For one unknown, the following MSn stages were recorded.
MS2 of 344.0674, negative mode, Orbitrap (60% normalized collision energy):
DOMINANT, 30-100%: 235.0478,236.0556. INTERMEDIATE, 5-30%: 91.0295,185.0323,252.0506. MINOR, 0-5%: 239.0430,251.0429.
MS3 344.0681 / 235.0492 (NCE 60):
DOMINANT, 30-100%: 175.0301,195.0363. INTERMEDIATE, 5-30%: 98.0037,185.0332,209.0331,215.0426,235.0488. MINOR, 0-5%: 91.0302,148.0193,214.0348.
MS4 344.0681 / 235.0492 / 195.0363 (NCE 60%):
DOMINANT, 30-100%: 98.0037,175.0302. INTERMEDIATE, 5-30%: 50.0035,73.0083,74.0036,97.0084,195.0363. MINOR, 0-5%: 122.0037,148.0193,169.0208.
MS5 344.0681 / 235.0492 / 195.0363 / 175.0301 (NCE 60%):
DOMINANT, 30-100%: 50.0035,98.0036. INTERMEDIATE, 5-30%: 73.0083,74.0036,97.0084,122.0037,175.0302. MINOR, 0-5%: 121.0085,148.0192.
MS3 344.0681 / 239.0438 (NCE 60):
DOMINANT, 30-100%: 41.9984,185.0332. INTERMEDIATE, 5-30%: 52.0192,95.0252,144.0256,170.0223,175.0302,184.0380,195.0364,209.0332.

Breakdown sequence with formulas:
C14H13F3N3O2S-, minus C2H7NO2S gives C12H6F3N2-, minus F2H2 gives C12H4FN2-, minus FH gives C12H3N2-
Question: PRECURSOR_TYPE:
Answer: [M-H]-
Question: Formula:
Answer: C14H14F3N3O2S
Question: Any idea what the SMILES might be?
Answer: CN(C)S(=O)(=O)c1ccc(Nc2cccc(C(F)(F)F)c2)nc1
